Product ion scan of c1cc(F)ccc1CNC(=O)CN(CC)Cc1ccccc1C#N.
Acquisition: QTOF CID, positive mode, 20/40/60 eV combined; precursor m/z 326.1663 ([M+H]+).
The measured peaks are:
89.038	10	C7H5+
109.045	9	C7H6F+
116.050	100	C8H6N+
173.108	82
326.167	17	C19H21FN3O+
CCS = 177.0
